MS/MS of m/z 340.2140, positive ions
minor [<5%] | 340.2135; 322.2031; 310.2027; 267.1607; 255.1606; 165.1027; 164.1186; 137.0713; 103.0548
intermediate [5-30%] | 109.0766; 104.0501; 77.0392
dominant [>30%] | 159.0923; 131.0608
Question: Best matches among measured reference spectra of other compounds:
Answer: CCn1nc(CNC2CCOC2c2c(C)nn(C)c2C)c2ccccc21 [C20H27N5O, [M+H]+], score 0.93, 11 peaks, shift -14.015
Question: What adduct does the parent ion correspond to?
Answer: [M+H]+
Question: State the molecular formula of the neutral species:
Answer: C19H25N5O
Question: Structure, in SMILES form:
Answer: CCn1nc(CNC2CCOC2c2cnn(C)c2C)c2ccccc21
Question: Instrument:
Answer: Bruker timsTOF Pro 2
Question: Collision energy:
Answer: 20/40/60 eV combined
Question: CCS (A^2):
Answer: 179.5
